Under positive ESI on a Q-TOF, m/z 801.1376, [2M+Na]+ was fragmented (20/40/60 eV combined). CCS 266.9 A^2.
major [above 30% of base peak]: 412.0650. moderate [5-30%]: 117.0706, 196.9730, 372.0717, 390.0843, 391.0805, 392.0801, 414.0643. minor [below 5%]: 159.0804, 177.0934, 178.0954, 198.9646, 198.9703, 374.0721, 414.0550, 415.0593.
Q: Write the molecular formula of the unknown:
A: C19H19NO4S2
Q: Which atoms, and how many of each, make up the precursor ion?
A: C38H38N2NaO8S4+
Q: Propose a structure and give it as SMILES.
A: O=C(O)CCC(Cc1ccccc1)NS(=O)(=O)c1csc2ccccc12
Q: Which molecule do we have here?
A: 4-(1-benzothiophene-3-sulfonamido)-5-phenylpentanoic acid
